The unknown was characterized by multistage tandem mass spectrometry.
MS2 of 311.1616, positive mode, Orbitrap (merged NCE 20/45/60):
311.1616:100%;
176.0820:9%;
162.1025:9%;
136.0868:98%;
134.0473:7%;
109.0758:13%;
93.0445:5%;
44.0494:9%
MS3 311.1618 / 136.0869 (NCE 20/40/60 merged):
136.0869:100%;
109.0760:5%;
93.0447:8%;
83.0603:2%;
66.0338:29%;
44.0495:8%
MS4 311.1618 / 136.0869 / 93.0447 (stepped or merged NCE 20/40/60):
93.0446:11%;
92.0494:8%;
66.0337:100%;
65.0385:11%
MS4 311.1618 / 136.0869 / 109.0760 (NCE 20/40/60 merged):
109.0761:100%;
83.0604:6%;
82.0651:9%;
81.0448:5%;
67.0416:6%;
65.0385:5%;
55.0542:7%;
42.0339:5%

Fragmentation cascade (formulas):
C16H19N6O+, minus C9H9N3O gives C7H10N3+, minus C2H5N gives C5H5N2+
C16H19N6O+, minus C9H9N3O gives C7H10N3+, minus CHN gives C6H9N2+
1. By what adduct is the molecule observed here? [M+H]+
2. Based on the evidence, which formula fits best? C16H18N6O
3. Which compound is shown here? 4-[4-(5-methylpyrimidin-4-yl)piperazin-1-yl]-2,3-dihydro-1H-1,3-benzodiazol-2-one
4. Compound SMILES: c1cc(N2CCN(c3ncncc3C)CC2)c2[nH]c(=O)[nH]c2c1
